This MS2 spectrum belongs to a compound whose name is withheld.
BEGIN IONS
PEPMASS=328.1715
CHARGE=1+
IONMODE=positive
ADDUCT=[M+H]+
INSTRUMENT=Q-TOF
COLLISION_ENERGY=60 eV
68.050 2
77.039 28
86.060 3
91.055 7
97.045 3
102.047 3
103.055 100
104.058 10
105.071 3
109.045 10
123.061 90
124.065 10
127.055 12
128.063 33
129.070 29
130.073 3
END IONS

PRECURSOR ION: C20H23FNO2+
FRAGMENTS: 129.070 C10H9+, 128.063 C10H8+, 123.061 C8H8F+, 103.055 C8H7+, 77.039 C6H5+
DIAGNOSTIC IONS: 109.045 = fluorobenzyl, 91.055 = benzyl/tropylium, 77.039 = phenyl
FORMULA: C20H22FNO2
RDBE: 10
SMILES: CC(CC(=O)N1CC(O)CC1c1ccccc1)c1ccc(F)cc1
